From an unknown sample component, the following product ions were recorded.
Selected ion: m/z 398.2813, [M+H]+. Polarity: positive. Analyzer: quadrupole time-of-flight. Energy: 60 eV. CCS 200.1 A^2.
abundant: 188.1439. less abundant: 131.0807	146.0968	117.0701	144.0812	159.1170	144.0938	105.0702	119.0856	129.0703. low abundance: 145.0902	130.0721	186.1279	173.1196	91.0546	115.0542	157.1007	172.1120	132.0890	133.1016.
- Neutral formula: C24H35N3O2
- Name: 2-[5-(propan-2-yl)-1,2,3,4-tetrahydroisoquinolin-2-yl]-1-[4-(pyrrolidine-1-carbonyl)piperidin-1-yl]ethan-1-one
- Please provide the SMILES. CC(C)c1cccc2c1CCN(CC(=O)N1CCC(C(=O)N3CCCC3)CC1)C2
